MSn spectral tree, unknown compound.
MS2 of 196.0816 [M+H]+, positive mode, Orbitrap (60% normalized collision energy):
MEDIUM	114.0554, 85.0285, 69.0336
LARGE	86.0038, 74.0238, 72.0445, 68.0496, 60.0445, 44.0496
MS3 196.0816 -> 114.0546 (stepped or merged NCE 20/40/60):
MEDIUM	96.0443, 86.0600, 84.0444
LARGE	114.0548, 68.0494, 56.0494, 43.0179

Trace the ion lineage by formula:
C6H14NO6+ -(CH6O4)-> C5H8NO2+
{"formula": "C6H13NO6", "class": "Organic acids and derivatives / Carboxylic acids and derivatives", "smiles": "NC(C(=O)O)C(O)C(O)C(O)CO", "name": "D-Glucosaminic acid"}
